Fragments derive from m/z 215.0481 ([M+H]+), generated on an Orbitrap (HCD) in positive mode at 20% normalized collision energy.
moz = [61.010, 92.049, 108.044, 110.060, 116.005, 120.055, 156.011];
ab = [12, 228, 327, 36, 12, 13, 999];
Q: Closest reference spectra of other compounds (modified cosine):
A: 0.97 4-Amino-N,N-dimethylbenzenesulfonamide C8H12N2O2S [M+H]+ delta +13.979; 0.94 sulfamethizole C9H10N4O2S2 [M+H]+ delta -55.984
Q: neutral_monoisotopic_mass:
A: 214.0412
Q: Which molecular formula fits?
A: C8H10N2O3S
Q: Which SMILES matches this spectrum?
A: CC(=O)NS(=O)(=O)c1ccc(N)cc1
Q: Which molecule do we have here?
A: sulfacetamide
